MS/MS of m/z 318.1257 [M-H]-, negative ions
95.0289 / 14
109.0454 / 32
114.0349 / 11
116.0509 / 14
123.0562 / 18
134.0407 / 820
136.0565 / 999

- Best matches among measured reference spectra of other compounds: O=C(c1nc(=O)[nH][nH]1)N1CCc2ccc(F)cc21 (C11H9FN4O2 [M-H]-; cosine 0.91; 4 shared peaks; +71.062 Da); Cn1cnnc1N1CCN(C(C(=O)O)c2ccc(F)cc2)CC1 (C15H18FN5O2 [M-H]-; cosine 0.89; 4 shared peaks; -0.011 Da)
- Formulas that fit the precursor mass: C12H17N9S (+0.7 ppm), C16H18FN3O3 (-0.8 ppm), C13H22ClF4NO (+1.2 ppm), C13H25ClF3NS (-5.8 ppm), C14H15F2N7 (-8.5 ppm); 43 CHNOPSFCl formulas within 10 ppm
- Formula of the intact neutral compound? C16H18FN3O3
- Main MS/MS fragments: 136.0565 C8H7FN-; 134.0407 C8H5FN-; 109.0454 C7H6F-
- Identify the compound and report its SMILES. c1(C(C(=O)O)N2CCOC(c3cnn(C)c3)C2)ccc(F)cc1
- Library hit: 2-(4-fluorophenyl)-2-[2-(1-methyl-1H-pyrazol-4-yl)morpholin-4-yl]acetic acid
- MS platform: Bruker timsTOF Pro 2
- CE: 40 eV
- CCS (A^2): 197.6
